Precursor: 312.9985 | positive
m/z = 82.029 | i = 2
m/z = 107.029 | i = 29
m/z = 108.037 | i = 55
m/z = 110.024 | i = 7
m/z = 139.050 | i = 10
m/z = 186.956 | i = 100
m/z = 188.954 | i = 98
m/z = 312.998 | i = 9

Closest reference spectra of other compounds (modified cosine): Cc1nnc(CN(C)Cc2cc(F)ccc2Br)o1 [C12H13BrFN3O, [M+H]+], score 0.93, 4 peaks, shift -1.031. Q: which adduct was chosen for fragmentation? [M+H]+. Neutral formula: C12H10BrFN2O2. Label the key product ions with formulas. 186.956 C7H5BrF+, 139.050 C6H7N2O2+, 110.024 C5H4NO2+, 108.037 C7H5F+, 107.029 C7H4F+. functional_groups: amide, benzene ring, aryl fluoride, aryl bromide. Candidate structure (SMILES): Cc1cc(C(=O)NCc2cc(Br)ccc2F)on1. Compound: N-[(5-bromo-2-fluorophenyl)methyl]-3-methyl-1,2-oxazole-5-carboxamide. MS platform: Bruker timsTOF Pro 2. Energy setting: 20/40/60 eV combined. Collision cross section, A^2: 162.2.
